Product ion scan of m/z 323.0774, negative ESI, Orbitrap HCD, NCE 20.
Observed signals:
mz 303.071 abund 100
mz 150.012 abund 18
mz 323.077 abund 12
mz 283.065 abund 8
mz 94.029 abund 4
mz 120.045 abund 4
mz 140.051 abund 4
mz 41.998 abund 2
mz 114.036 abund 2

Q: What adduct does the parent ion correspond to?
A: [M-H]-
Q: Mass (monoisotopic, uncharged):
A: 324.0856
Q: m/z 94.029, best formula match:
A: C5H4NO-
Q: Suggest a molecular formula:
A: C14H14F2N4OS
Q: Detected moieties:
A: amide, thiophene, pyrimidine
Q: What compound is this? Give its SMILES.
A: O=C(NC1CN(c2ncnc3ccsc23)C1)C1CC(F)(F)C1
